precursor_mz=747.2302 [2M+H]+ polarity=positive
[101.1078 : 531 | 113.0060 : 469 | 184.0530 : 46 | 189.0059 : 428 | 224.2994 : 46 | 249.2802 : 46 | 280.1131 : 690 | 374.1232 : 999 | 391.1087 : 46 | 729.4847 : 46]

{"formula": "C15H23N3O4S2", "rdbe": "6", "smiles": "c1cc(S(=O)(=O)CC)sc1CNC(=O)N1CCCN(C(C)=O)CC1", "instrument": "Bruker timsTOF Pro 2", "collision_energy": "60 eV", "ccs": "241.2"}
